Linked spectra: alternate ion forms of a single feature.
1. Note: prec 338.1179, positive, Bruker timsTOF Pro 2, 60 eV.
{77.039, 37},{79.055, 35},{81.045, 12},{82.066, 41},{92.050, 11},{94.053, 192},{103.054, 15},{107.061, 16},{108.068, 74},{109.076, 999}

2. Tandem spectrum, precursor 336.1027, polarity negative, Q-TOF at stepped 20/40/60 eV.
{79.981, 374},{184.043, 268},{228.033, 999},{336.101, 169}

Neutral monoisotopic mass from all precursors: 337.1106 from 338.1179 as [M+H]+, 337.1100 from 336.1027 as [M-H]-.
{"formula": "C15H19N3O4S", "fragments": "from the [M-H]- precursor, 228.033 C9H10NO4S-, 184.043 C8H10NO2S-, 79.981 H2NO2S-", "smiles": "c1(S(=O)(=O)NCc2cc(CC)n[nH]2)cc(C(=O)O)cc(C)c1C"}
